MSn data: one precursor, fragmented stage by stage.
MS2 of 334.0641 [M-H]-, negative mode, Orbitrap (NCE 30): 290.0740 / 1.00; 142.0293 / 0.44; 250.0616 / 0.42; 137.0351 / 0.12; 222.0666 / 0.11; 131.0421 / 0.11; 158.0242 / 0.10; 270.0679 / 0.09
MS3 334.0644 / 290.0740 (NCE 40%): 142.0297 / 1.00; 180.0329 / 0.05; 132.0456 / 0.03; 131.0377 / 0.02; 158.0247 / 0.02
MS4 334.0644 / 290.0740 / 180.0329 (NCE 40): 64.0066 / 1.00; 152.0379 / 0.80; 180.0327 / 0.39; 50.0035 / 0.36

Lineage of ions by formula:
C15H10F2N3O4-, minus CO2 gives C14H10F2N3O2-
1. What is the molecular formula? C15H11F2N3O4
2. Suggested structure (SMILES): Cn1ncc(C(=O)Nc2ccc3oc(C(=O)O)cc3c2)c1C(F)F
